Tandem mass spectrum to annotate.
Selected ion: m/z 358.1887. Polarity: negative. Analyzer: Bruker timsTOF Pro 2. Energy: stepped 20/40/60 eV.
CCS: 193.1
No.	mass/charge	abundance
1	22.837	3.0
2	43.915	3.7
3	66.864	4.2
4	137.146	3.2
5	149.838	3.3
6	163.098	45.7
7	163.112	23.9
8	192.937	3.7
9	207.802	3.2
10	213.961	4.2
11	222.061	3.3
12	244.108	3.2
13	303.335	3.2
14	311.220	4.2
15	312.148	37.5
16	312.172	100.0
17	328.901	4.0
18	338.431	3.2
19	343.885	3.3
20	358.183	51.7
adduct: [M-H]-
formula: C18H25N5O3
smiles: COc1ccccc1CN(C)C(=O)CN1CC(OC)C(c2c[nH]nn2)C1
